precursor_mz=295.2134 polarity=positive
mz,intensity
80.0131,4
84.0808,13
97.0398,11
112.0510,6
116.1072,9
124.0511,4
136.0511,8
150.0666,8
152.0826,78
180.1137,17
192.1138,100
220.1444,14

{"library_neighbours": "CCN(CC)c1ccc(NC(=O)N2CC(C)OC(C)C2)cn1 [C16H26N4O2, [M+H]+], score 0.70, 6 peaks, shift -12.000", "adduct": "[M+H]+", "formula": "C15H26N4O2", "fragments": "192.1138 C10H14N3O+, 180.1137 C9H14N3O+, 152.0826 C7H10N3O+", "smiles": "CCOc1ccc(N2CC(C)N(CCOC)C(C)C2)nn1", "name": "3-ethoxy-6-[4-(2-methoxyethyl)-3,5-dimethylpiperazin-1-yl]pyridazine", "instrument": "Bruker timsTOF Pro 2", "collision_energy": "40 eV", "ccs": "170.6"}
